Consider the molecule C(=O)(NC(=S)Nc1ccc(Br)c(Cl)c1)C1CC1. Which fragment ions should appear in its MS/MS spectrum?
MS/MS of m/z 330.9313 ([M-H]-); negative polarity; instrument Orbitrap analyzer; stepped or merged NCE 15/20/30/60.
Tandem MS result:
41.9980;0.247 / 57.9751;0.484 / 78.9183;0.491 / 84.0449;1.000 / 203.9212;0.158 / 228.9164;0.150 / 245.8777;0.188 / 271.9474;0.819 / 330.9303;0.475
